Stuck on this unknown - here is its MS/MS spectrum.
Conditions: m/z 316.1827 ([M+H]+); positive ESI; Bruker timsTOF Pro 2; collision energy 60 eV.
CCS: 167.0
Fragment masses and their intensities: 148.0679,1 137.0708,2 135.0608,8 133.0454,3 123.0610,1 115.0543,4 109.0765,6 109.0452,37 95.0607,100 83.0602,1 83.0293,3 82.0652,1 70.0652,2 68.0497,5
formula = C18H22FN3O
smiles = Cn1cc(CCC(=O)N2CCCC2Cc2ccc(F)cc2)cn1
